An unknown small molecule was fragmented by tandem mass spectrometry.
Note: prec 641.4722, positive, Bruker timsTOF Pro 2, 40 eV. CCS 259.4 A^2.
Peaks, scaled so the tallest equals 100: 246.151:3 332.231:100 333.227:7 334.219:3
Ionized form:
[2M+Na]+
Formula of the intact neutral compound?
C17H31N3O2
Structural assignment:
CC(=O)NC1CCCN(CC(=O)N(C)C2CCC(C)CC2)C1
